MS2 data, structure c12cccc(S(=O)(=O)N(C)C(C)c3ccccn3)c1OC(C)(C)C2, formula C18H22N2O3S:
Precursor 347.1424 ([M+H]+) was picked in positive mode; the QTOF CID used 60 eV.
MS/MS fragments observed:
132.057 0.03 [C9H8O+] / 131.049 0.04 [C9H7O+] / 119.086 0.06 [C9H11+] / 117.070 0.04 [C9H9+] / 107.050 0.02 [C7H7O+] / 106.065 1.00 [C7H8N+] / 104.062 0.02 [C8H8+] / 103.054 0.02 [C8H7+] / 91.054 0.13 [C7H7+] / 79.054 0.04 [C6H7+] / 78.034 0.37 [C5H4N+] / 77.039 0.06 [C6H5+]
Ion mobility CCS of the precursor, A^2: 176.9
